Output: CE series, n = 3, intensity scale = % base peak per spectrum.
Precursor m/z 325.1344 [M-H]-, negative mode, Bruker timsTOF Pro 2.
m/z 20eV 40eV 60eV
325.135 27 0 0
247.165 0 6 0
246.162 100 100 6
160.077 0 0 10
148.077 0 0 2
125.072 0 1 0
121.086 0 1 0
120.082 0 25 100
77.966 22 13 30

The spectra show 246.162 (C14H20N3O-) as the strongest signal at low energy, with 120.082 (C8H10N-) taking its place at high energy.
1. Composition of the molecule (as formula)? C14H22N4O3S
2. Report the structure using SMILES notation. Cc1cc(C)cc(NC(=O)CN2CCN(S(N)(=O)=O)CC2)c1
